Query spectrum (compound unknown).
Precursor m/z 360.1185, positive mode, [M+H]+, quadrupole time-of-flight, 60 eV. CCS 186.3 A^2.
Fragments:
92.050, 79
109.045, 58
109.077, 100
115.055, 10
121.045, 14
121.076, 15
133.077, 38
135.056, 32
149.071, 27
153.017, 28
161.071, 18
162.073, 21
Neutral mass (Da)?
359.1104
Calculated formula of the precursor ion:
C18H19FN3O2S+
Assigned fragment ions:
153.017 C8H6FS+, 133.077 C8H9N2+, 109.077 C6H9N2+, 109.045 C7H6F+, 92.050 C6H6N+
How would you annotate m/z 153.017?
C8H6FS+
Product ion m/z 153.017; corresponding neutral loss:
C10H13N3O2
Fingerprint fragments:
109.045 = fluorobenzyl
Molecular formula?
C18H18FN3O2S
Double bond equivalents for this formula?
11
List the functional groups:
amide, lactam, thioether, benzene ring, pyridine, aryl fluoride
Connectivity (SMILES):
Cc1ccc(NC(=O)C2CSC(Cc3ccccc3F)C(=O)N2)nc1
